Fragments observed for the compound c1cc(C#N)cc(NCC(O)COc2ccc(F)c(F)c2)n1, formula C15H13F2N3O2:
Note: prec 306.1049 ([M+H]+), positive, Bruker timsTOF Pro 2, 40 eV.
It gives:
Major (above 30% of base peak): 132.057,144.056,158.072
Moderate (5-30%): 103.030,141.052,115.037,113.021,105.046,143.031,157.064,121.045,131.061,169.047,95.030,101.040
Minor (below 5%): 120.057,141.027
CCS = 175.5
